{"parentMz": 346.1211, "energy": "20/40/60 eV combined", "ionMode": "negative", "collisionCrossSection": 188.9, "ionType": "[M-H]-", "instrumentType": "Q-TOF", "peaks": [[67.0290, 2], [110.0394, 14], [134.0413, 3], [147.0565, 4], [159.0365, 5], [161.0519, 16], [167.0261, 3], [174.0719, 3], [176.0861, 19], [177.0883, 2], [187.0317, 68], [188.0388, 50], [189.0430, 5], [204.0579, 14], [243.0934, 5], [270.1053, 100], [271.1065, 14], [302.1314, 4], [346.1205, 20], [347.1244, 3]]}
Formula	C17H18FN3O4
Groups	carboxylic acid, amide, methoxy, benzene ring, pyrrolidine, imidazole, aryl fluoride
Smiles	COCC1(C(=O)O)CCCN1C(=O)c1cncn1-c1ccc(F)cc1
